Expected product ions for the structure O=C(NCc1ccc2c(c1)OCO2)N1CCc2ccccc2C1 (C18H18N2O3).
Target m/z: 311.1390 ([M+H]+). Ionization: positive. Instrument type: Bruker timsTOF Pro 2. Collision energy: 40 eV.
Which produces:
intense (>30%) | 135.045
moderate (5-30%) | 77.039	117.070	142.066	160.076
faint (<5%) | 79.054	105.034	115.054
Collision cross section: 175.4
